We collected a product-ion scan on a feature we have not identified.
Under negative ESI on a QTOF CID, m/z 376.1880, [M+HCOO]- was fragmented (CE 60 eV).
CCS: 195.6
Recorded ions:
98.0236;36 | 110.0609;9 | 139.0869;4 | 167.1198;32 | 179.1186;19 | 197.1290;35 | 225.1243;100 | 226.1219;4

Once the [M+HCOO]- adduct is accounted for, M = 376.1880 - 44.9982 = 331.1898 Da.
formula_candidates=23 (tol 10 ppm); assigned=C18H25N3O3; error=+0.6 ppm; rdbe=8
Identify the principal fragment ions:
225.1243 C11H17N2O3-, loss of C8H9NO2
197.1290 C10H17N2O2-, loss of C9H9NO3
179.1186 C10H15N2O-, loss of C9H11NO4
167.1198 C9H15N2O-, loss of C10H11NO4
139.0869 C7H11N2O-, loss of C12H15NO4
110.0609 C6H8NO-, loss of C13H18N2O4
98.0236 C4H4NO2-, loss of C15H22N2O3
Record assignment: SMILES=O=C(NCCCN1CCOCC1)C1CC(=O)N(c2ccccc2)C1; formula=C18H25N3O3
